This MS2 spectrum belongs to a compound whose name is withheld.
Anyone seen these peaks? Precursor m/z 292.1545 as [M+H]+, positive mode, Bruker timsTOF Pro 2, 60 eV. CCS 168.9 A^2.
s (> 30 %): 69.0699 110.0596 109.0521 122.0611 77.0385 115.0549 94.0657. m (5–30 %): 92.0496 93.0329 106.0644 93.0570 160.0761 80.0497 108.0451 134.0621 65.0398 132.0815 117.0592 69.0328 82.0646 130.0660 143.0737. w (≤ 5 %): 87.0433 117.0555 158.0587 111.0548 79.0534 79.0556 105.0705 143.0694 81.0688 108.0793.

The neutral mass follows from [M+H]+ as 292.1545 - 1.0073 = 291.1472 Da.
Accurate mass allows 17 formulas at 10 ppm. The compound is C16H21NO4 (+0.6 ppm, 7 rings plus double bonds).
Fragment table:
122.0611 C7H8NO+, loss of C9H14O3
115.0549 C9H7+, loss of C7H15NO4
110.0596 C6H8NO+, loss of C10H14O3
109.0521 C6H7NO+, loss of C10H15O3
94.0657 C6H8N+, loss of C10H14O4
93.0329 C6H5O+, loss of C10H17NO3
92.0496 C6H6N+, loss of C10H16O4
77.0385 C6H5+, loss of C10H17NO4; phenyl
69.0699 C5H9+, loss of C11H13NO4
Putative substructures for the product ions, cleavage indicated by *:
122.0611 *COc1ccc(N*)cc1
110.0596 *NC(=O)C1CCCC1
109.0521 *Nc1ccc(O*)cc1
94.0657 *Nc1ccc(*)cc1
Our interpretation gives 4-(4-cyclopentaneamidophenoxy)butanoic acid (C16H21NO4): O=C(O)CCCOc1ccc(NC(=O)C2CCCC2)cc1
